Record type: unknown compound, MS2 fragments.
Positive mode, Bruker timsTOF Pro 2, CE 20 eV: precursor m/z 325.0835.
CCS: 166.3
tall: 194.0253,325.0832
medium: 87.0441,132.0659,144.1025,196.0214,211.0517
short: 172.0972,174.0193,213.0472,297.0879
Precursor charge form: [M+H]+
Molecular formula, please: C12H15F3N2O3S
Q: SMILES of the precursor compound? FC(F)(F)c1csc(C(CC)NC(=O)C2COCCO2)n1
